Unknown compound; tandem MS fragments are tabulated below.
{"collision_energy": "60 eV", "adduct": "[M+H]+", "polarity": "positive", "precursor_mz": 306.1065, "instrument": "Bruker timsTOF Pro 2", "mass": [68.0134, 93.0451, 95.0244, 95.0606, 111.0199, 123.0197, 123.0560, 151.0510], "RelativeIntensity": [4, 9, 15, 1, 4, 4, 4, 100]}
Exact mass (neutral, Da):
305.0987
Proposed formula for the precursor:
C12H15F3N3O3+
For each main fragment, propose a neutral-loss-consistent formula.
95.0244 C4H3N2O+, 93.0451 C5H5N2+, 68.0134 C3H2NO+
Write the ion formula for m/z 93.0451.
C5H5N2+
Precursor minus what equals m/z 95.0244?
C8H12F3NO2
What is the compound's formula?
C12H14F3N3O3
RDBE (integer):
6
Which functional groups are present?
amide, methoxy, pyrazole, trifluoromethyl
Candidate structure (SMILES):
COC1(C(F)(F)F)CN(C(=O)c2cc3n(n2)CCCO3)C1
